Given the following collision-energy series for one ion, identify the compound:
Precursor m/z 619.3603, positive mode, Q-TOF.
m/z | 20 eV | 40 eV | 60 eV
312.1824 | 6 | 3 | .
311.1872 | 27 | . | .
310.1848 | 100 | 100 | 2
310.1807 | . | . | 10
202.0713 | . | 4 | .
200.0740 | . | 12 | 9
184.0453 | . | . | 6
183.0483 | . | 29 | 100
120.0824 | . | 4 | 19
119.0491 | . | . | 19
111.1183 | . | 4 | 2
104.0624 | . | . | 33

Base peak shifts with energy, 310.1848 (C17H28NO2S+) first, then 183.0483 (C9H11O2S+) at the top of the ramp.
Question: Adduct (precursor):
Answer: [2M+H]+
Question: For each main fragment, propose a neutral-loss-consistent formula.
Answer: 310.1848 C17H28NO2S+, 200.0740 C9H14NO2S+, 183.0483 C9H11O2S+, 120.0824 C8H10N+, 104.0624 C8H8+
Question: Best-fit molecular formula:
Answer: C17H27NO2S
Question: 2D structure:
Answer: CC1CC(NCc2ccc(CS(C)(=O)=O)cc2)CCC1C
